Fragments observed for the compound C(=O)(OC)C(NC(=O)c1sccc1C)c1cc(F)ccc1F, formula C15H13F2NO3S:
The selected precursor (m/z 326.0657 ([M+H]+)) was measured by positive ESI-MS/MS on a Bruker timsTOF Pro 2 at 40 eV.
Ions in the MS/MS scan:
97.0106(5.1) C5H5S+;125.0059(100.0) C6H5OS+;127.0018(5.2)
CCS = 166.3
